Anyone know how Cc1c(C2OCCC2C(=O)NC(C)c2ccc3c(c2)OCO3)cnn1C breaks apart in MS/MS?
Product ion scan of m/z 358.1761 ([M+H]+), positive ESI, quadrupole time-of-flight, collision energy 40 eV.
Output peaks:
{"mz_values": [91.055, 97.077, 119.049, 149.060, 167.118], "intensity_values": [12, 2, 21, 100, 8], "assignment": ["C7H7+", "C5H9N2+", "C8H7O+", "C9H9O2+", "C9H15N2O+"]}
CCS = 181.5
